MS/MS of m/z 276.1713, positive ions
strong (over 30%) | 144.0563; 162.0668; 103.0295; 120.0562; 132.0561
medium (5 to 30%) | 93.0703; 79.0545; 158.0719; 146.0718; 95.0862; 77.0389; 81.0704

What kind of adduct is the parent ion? [M+H]+
Calc. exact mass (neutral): 275.1634
Formulas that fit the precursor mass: C8H21N9S (-0.1 ppm), C15H21N3O2 (+2.3 ppm), C10H21F4N3O (+7.1 ppm), C8H18FN9O (+8.0 ppm), C12H25N3O2S (-9.9 ppm); 9 CHNOPSFCl formulas within 10 ppm
Top-ranked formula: C15H21N3O2
Exercise: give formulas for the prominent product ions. 162.0668 C8H8N3O+; 144.0563 C8H6N3+; 132.0561 C7H6N3+; 120.0562 C6H6N3+; 103.0295 C6H3N2+
Assigned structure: N#Cc1ccc(NC(CO)C(O)C2CCCCC2)nc1
Which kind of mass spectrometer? Bruker timsTOF Pro 2
CE: 40 eV
Collision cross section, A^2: 171.6
